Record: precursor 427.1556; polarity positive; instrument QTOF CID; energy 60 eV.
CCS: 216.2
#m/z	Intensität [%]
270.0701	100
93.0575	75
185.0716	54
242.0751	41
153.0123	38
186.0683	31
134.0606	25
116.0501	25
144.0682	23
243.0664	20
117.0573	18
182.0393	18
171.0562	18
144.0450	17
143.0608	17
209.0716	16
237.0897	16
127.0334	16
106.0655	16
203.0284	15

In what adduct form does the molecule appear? [M+H]+
Candidate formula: C20H22N6O3S
Give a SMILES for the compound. CC(C)(C)OC(=O)N1CCc2nc(NC(=O)c3cn(-c4ccccc4)nn3)sc2C1
Molecule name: tert-butyl 2-(1-phenyl-1H-1,2,3-triazole-4-amido)-4H,5H,6H,7H-[1,3]thiazolo[5,4-c]pyridine-5-carboxylate
